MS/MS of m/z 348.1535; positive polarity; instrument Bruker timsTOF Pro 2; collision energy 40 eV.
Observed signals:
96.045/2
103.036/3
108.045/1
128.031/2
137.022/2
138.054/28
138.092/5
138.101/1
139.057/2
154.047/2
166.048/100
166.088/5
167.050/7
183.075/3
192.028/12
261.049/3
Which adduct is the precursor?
[M+H]+
Formula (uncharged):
C15H20F3N3O3
Assigned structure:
CCC(CC)c1cc(C(=O)N2CC(C(N)=O)C(C(F)(F)F)C2)on1
